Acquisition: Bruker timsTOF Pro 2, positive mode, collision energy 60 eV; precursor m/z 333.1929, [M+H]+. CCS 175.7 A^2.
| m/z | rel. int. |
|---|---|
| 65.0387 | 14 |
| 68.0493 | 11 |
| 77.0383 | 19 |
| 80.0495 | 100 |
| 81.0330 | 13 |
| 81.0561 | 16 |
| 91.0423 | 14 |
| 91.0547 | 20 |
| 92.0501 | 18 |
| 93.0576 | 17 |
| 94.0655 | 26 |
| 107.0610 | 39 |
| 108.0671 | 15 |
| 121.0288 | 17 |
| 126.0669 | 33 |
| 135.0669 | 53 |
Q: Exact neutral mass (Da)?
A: 332.1848
Q: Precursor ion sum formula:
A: C17H25N4O3+
Q: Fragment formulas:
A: 135.0669 C6H7N4+; 126.0669 C5H8N3O+; 107.0610 C6H7N2+; 94.0655 C6H8N+; 80.0495 C5H6N+
Q: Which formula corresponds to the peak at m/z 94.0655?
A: C6H8N+
Q: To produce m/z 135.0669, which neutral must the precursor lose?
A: C11H18O3
Q: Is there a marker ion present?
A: 77.0383 = phenyl
Q: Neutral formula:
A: C17H24N4O3
Q: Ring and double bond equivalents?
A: 8
Q: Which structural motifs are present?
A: methoxy; tertiary amine; benzene ring; pyrrolidine
Q: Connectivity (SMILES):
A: CCOc1ccccc1OCCN1CC(OC)C(c2c[nH]nn2)C1
Q: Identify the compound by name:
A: 4-[(3S,4S)-1-[2-(2-ethoxyphenoxy)ethyl]-4-methoxypyrrolidin-3-yl]-1H-1,2,3-triazole
